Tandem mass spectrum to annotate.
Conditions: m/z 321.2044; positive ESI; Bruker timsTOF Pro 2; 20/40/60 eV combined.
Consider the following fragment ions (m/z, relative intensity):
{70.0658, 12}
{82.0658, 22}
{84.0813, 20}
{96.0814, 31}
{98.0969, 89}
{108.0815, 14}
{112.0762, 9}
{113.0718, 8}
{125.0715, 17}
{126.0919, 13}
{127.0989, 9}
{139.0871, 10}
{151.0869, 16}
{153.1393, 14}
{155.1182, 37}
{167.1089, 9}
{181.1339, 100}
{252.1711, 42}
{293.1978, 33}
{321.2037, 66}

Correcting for [M+H]+, the parent compound comes out at 321.2044 - 1.0073 = 320.1971 Da.
Entry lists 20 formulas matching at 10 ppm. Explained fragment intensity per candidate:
C12H25FN6O3 -0.3 ppm, 97%
C13H29N4O3P -1.9 ppm, 88%
C15H24N6O2 +3.3 ppm, 100%
C10H25ClN10 +5.9 ppm, 95%
C12H28N6O2S -7.3 ppm, 82%
Preferred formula C15H24N6O2 -- +3.3 ppm, RDBE 7, strongest fragment support.
Interpretation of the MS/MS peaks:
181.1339 C10H17N2O+, loss of C5H8N4O
155.1182 C8H15N2O+, loss of C7H10N4O
125.0715 C6H9N2O+, loss of C9H16N4O
98.0969 C6H12N+, loss of C9H13N5O2
96.0814 C6H10N+, loss of C9H15N5O2
84.0813 C5H10N+, loss of C10H15N5O2; tetrahydropyridinium (piperidine type)
82.0658 C5H8N+, loss of C10H17N5O2
The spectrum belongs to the C15H24N6O2 compound CCN1CCCC(N2CC(NC(=O)Cc3cnnn3C)C2)C1=O.
